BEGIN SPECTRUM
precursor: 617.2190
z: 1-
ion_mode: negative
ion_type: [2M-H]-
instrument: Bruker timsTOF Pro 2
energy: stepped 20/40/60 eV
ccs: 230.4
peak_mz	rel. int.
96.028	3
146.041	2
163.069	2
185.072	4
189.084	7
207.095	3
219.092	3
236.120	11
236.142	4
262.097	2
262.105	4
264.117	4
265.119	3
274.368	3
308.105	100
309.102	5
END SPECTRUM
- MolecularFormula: C14H16FN3O4
- Write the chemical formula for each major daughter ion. 236.120 C12H15FN3O-, 185.072 C11H9N2O-
- RDB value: 8
- Please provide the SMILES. CNC(=O)C1CCC(C(=O)O)N(C(=O)c2ccc(F)cn2)C1
